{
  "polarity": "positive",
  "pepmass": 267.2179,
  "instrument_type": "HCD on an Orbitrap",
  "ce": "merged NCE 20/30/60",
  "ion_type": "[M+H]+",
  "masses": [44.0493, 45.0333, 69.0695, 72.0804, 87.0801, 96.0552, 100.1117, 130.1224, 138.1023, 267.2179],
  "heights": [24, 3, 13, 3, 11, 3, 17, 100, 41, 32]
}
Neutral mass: 266.2107. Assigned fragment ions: 138.1023 C7H12N3+, 130.1224 C7H16NO+, 44.0493 C2H6N+. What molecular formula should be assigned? C14H26N4O. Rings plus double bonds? 4. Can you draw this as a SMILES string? CC(N(C)Cc1nnc2n1CCCCC2)C(C)(C)O.
